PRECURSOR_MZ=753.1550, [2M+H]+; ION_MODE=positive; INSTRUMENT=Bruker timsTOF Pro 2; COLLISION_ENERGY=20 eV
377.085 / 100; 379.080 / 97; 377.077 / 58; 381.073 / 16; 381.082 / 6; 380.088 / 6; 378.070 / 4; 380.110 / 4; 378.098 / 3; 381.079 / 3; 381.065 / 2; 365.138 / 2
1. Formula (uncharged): C19H18Cl2N2O2
